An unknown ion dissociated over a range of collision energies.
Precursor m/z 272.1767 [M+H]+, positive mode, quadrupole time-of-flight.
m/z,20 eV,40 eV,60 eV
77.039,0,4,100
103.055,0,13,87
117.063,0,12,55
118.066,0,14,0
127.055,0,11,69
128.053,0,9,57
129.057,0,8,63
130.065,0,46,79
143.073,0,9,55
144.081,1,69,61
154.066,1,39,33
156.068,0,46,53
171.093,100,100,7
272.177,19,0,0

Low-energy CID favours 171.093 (C11H11N2+), whereas high-energy CID favours 77.039 (C6H5+).
1. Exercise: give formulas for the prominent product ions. 171.093 C11H11N2+; 156.068 C10H8N2+; 154.066 C11H8N+; 144.081 C10H10N+; 143.073 C10H9N+; 130.065 C9H8N+; 129.057 C9H7N+; 127.055 C10H7+
2. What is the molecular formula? C16H21N3O
3. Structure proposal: Cc1ccn(-c2ccccc2CNC2CCOC2C)n1
